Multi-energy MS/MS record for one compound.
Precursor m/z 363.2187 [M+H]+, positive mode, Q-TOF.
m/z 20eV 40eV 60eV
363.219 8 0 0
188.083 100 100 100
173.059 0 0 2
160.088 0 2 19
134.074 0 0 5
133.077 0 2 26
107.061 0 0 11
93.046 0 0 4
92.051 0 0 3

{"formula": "C22H26N4O", "smiles": "Cc1ccc(C2CC(C)N(C(=O)c3c(C)nn4c(C)cc(C)nc34)C2)cc1", "name": "2-methyl-4-(4-methylphenyl)-1-{2,5,7-trimethylpyrazolo[1,5-a]pyrimidine-3-carbonyl}pyrrolidine"}
